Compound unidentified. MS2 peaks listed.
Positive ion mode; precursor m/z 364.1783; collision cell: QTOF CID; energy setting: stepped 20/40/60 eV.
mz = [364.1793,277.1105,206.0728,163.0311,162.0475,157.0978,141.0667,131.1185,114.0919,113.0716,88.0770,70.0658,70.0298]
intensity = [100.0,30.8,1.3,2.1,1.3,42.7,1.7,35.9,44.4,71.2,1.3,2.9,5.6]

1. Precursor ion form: [M+H]+
2. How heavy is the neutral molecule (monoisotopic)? 363.1707
3. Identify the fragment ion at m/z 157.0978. C7H13N2O2+
4. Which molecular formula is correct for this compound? C17H22FN5O3
5. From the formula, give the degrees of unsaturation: 9
6. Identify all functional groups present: tertiary amine, urea, benzene ring, morpholine, aryl fluoride
7. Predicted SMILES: CC(NC(=O)NCCN1CCOCC1)c1nc(-c2cccc(F)c2)no1
